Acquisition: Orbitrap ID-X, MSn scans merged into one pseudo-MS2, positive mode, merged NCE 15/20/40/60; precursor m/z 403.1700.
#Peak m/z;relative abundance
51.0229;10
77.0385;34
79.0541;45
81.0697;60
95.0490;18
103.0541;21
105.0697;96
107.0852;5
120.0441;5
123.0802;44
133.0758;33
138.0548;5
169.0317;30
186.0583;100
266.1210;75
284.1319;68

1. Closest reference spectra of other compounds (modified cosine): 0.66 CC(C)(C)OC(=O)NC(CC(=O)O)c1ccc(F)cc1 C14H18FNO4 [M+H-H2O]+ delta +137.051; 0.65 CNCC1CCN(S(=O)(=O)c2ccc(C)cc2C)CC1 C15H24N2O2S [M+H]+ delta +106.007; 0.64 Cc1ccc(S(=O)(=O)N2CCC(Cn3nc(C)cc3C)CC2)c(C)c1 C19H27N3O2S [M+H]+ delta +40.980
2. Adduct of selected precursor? [M+H]+
3. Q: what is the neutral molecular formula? C21H26N2O4S
4. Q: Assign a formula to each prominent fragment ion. 284.1319 C14H22NO3S+, 266.1210 C14H20NO2S+, 186.0583 C8H12NO2S+, 169.0317 C8H9O2S+, 105.0697 C8H9+, 81.0697 C6H9+, 79.0541 C6H7+, 77.0385 C6H5+
5. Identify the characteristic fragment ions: 77.0385 = phenyl
6. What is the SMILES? Cc1ccc(C)c(S(=O)(=O)NC2CCCC(OC(=O)Nc3ccccc3)C2)c1
